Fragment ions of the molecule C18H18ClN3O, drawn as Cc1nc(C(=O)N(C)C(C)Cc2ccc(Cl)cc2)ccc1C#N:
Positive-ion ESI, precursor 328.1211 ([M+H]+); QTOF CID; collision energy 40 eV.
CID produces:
m/z: 89.039 rel_int: 2
m/z: 117.045 rel_int: 14
m/z: 125.016 rel_int: 100
m/z: 131.061 rel_int: 2
m/z: 153.047 rel_int: 2
m/z: 158.072 rel_int: 18
CCS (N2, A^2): 171.2
